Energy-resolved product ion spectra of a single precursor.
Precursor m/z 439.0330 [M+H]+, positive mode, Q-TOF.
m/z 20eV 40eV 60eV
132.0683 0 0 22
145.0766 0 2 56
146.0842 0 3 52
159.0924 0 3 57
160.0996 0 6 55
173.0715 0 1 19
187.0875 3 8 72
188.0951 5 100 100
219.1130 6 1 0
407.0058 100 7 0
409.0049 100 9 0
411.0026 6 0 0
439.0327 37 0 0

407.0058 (C17H16BrN2O3S+) is most intense at low collision energy but is overtaken by 188.0951 (C11H12N2O+) at high collision energy.
Which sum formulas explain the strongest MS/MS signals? 407.0058 C17H16BrN2O3S+; 188.0951 C11H12N2O+; 187.0875 C11H11N2O+; 173.0715 C10H9N2O+; 160.0996 C10H12N2+; 159.0924 C10H11N2+; 146.0842 C9H10N2+; 145.0766 C9H9N2+
Give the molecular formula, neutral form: C18H19BrN2O4S
Structure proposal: COCCN1C(=O)CCc2cc(NS(=O)(=O)c3ccccc3Br)ccc21
Name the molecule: 2-bromo-N-[1-(2-methoxyethyl)-2-oxo-1,2,3,4-tetrahydroquinolin-6-yl]benzene-1-sulfonamide
